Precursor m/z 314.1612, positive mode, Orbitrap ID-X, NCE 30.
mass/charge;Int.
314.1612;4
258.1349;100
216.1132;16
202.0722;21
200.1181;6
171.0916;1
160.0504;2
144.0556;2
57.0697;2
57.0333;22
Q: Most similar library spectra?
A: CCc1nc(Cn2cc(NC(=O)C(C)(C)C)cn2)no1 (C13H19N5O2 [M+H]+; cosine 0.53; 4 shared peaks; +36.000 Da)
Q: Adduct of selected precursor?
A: [M+H]+
Q: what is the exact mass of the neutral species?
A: 313.1539
Q: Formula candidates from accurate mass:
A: C16H19N5O2 (+0.2 ppm), C8H21ClFN9O (-0.8 ppm), C16H27NOS2 (+1.7 ppm), C13H28FNO2S2 (-2.0 ppm), C10H25Cl2N7 (-3.0 ppm); 12 CHNOPSFCl formulas within 5 ppm
Q: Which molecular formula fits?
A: C16H19N5O2
Q: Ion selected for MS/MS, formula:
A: C16H20N5O2+
Q: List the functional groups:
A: amide, benzene ring, imidazole
Q: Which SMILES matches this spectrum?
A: CCC(=O)Nc1nonc1-c1nc2ccccc2n1CC(C)C
Q: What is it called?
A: N-[4-(1-isobutyl-1H-benzimidazol-2-yl)-1,2,5-oxadiazol-3-yl]propanamide
